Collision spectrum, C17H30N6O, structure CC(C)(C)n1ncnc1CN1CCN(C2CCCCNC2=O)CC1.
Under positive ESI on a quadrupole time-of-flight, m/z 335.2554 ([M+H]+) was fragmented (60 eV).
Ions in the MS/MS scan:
70.0655 (3, C4H8N+), 82.0656 (5, C5H8N+), 83.0609 (14, C4H7N2+), 84.0811 (16, C5H10N+), 97.0764 (14, C5H9N2+), 98.0842 (100, C5H10N2+), 113.1076 (2, C6H13N2+), 125.1076 (8, C7H13N2+), 153.1026 (7, C8H13N2O+), 165.1391 (2, C10H17N2+), 168.1247 (4, C7H14N5+), 210.1607 (3, C11H20N3O+)
Ion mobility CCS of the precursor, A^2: 182.9
